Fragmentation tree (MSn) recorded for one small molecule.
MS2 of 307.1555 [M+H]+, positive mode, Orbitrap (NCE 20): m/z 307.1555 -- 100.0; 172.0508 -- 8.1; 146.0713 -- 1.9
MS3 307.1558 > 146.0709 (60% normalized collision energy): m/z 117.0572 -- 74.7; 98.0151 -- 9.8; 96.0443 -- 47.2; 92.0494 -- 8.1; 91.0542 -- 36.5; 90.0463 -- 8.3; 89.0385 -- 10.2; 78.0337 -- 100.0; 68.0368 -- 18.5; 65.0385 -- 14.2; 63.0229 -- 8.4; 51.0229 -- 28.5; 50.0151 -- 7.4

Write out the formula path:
C18H19N4O+ -(C10H11NO)-> C8H8N3+
{"formula": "C18H18N4O", "smiles": "Cc1cc(C)c(NC(=O)c2ccc(-n3cccn3)nc2)c(C)c1"}
